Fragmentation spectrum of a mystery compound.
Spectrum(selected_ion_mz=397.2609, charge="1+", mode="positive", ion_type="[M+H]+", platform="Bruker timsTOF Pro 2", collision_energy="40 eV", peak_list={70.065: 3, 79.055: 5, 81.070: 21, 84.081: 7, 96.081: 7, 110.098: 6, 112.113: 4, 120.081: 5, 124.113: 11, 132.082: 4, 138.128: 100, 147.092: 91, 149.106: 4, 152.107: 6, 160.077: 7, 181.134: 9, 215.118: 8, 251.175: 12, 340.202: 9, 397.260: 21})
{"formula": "C23H32N4O2", "smiles": "C1CC1N1C(=O)CCC(C(=O)NCC2CCCCN2C2CC2)C1c1ccncc1"}
